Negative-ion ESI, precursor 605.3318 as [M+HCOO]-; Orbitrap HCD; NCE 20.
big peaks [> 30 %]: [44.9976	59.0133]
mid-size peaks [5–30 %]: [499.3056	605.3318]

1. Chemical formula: C32H48O8
2. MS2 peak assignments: 499.3056 C30H43O6-, 59.0133 C2H3O2-, 44.9976 CHO2-
3. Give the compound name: CUCURBITACIN Q1
4. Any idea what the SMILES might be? CC(=O)OC(C)(C)C=CC(=O)C(C)(O)C1C(O)CC2(C)C3CC=C4C(CC(O)C(O)C4(C)C)C3(C)C(=O)CC12C
5. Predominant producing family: Elaeocarpaceae
